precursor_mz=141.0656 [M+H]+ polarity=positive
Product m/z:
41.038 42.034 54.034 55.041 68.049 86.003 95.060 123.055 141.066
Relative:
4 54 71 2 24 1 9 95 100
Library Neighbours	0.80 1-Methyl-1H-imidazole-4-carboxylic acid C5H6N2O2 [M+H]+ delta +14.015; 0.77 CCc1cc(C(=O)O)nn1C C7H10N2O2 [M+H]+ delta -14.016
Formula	C6H8N2O2
Groups	carboxylic acid, pyrazole
Smiles	Cc1cn(C)nc1C(=O)O
Name	1,4-Dimethyl-1H-pyrazole-3-carboxylic acid
Instrument	Orbitrap ID-X
Collision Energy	NCE 45
